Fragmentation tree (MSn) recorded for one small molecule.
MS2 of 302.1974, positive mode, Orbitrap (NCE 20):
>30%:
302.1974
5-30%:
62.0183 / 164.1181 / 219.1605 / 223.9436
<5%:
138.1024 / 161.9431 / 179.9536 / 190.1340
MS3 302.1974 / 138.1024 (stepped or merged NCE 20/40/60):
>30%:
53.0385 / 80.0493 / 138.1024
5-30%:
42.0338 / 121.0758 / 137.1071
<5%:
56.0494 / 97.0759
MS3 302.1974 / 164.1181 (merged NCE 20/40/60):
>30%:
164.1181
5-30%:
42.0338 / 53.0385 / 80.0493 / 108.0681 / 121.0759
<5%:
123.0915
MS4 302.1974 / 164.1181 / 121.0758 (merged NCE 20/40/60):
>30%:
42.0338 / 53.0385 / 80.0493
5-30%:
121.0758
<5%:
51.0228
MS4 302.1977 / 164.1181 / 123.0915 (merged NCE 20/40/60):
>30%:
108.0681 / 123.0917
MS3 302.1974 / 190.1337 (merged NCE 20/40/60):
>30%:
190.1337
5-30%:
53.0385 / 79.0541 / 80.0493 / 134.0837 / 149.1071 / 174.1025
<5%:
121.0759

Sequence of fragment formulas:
C16H24N5O+, minus C9H12N2O gives C7H12N3+
C16H24N5O+, minus C7H10N2O gives C9H14N3+, minus C2H5N gives C7H9N2+
C16H24N5O+, minus C7H10N2O gives C9H14N3+, minus C2H3N gives C7H11N2+
C16H24N5O+, minus C5H8N2O gives C11H16N3+
- Adduct: [M+H]+
- Neutral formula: C16H23N5O
- Structure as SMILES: Cc1nc(C)c(C)c(N2CCN(Cc3cc(C)on3)CC2)n1
